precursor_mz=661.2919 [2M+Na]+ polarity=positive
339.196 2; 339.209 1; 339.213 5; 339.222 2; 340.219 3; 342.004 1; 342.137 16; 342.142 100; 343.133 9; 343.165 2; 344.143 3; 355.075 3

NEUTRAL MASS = 319.1508
FORMULA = C14H20F3N3O2
INSTRUMENT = Bruker timsTOF Pro 2
COLLISION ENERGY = 20 eV
CCS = 242.6
